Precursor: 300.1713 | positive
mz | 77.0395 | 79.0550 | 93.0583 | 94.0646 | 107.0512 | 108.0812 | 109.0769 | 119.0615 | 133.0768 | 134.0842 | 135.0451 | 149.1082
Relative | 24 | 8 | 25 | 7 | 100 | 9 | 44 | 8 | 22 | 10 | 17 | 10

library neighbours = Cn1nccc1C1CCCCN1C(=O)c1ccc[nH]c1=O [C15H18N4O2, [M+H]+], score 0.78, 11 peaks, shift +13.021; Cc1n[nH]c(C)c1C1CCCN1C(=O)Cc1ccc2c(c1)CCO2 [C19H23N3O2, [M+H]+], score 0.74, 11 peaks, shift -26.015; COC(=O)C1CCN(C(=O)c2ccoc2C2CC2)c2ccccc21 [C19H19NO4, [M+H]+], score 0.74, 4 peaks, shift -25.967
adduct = [M+H]+
formula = C17H21N3O2
fragments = 109.0769 C6H9N2+; 107.0512 C7H7O+; 93.0583 C6H7N+
groups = carboxylic acid, tertiary amine, benzene ring, pyrrolidine, pyrazole
smiles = Cc1n[nH]c(C)c1C1CCCN1Cc1ccc(C(=O)O)cc1
instrument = Bruker timsTOF Pro 2
collision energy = 60 eV
ccs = 175.2
